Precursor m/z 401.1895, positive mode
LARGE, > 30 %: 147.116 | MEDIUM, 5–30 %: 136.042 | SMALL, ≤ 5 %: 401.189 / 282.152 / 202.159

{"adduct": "[M+H]+", "neutral_mass": "400.1821", "candidate_formulas": "C22H28N2O3S (+0.4 ppm), C17H23F3N6O2 (-3.1 ppm), C12H29N6O7P (-3.3 ppm); 53 CHNOPSFCl formulas within 5 ppm", "formula": "C22H28N2O3S", "fragments": "282.152 C15H24NO2S+, 147.116 C11H15+, 136.042 C4H10NO2S+", "smiles": "CC(C)(C)c1ccc(CN(C(=O)Nc2ccccc2)C2CCS(=O)(=O)C2)cc1", "name": "1-(4-tert-butylbenzyl)-1-(1,1-dioxidotetrahydrothiophen-3-yl)-3-phenylurea", "instrument": "Orbitrap ID-X", "collision_energy": "15% (normalized)"}
